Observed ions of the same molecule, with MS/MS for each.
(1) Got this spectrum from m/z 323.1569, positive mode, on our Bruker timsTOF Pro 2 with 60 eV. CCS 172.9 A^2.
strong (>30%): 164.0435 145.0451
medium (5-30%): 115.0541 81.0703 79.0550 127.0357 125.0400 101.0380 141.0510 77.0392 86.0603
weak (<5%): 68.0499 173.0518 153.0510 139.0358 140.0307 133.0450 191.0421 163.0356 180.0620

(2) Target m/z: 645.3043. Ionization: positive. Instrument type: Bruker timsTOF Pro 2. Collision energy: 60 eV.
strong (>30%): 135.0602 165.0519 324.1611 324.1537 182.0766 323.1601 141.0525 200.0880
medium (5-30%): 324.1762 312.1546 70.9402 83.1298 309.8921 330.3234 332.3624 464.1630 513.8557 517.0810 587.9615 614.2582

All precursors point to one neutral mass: 322.1496 from 323.1569 as [M+H]+; 322.1485 from 645.3043 as [2M+H]+.
1. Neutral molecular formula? C17H20F2N2O2
2. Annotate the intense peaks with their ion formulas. from the [M+H]+ precursor, 164.0435 C10H6F2+; 145.0451 C10H6F+; 127.0357 C7H5F2+; 101.0380 C8H5+; 81.0703 C6H9+
3. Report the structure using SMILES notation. O=C(NC1CC=CCC1)N1CC(O)CC1c1ccc(F)c(F)c1
